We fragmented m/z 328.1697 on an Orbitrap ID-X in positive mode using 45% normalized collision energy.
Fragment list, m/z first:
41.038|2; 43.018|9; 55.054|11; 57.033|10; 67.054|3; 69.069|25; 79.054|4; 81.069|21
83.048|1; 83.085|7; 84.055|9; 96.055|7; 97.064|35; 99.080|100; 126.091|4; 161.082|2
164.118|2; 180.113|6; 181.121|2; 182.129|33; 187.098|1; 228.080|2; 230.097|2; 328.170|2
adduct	[M+H]+
neutral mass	327.1617
precursor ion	C15H26N3O3S+
fragments	182.129 C9H16N3O+, 99.080 C6H11O+, 97.064 C6H9O+
formula	C15H25N3O3S
rdbe	5
groups	sulfonamide; pyrazole
smiles	C1(Cn2cc(NS(=O)(=O)C3CCCCC3)cn2)CCOCC1
